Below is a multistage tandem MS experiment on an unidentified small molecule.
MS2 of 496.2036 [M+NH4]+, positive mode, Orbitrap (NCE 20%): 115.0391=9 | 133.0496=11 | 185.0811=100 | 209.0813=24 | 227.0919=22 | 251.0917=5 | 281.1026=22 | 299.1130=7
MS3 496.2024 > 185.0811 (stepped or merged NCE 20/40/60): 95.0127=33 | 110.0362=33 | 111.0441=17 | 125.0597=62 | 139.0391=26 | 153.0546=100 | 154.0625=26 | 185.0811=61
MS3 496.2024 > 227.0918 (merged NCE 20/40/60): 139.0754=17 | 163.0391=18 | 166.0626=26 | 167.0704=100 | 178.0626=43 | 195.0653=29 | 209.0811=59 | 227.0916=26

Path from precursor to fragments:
C20H34NO13+ -(C11H21NO9)-> C9H13O4+
C20H34NO13+ -(C9H19NO8)-> C11H15O5+
1. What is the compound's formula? C20H30O13
2. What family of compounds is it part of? Organooxygen compounds / Carbohydrates and carbohydrate conjugates
3. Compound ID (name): Kelampayoside A
4. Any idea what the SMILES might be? COc1cc(OC2OC(COC3OCC(O)(CO)C3O)C(O)C(O)C2O)cc(OC)c1OC
